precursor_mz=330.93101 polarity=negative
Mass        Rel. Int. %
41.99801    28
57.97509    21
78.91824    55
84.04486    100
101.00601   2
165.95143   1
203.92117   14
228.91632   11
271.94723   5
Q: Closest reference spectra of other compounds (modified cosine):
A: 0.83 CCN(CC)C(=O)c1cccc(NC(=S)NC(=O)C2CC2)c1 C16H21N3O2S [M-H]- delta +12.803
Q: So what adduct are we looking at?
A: [M-H]-
Q: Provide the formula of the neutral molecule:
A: C11H10BrClN2OS
Q: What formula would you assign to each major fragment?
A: 203.92117 C6H4BrClN-; 84.04486 C4H6NO-; 78.91824 Br-; 57.97509 CNS-; 41.99801 CNO-
Q: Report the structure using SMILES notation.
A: O=C(NC(=S)Nc1ccc(Br)c(Cl)c1)C1CC1
Q: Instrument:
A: Orbitrap ID-X
Q: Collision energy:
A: 60% (normalized)
